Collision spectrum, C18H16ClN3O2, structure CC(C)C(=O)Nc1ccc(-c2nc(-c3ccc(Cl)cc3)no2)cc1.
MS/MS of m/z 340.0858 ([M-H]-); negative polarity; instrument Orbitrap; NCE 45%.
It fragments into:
S (> 30 %): [41.9980, 133.0400, 151.0060, 203.0817, 269.0351]
M (5–30 %): [186.0301, 261.0536, 340.0848]
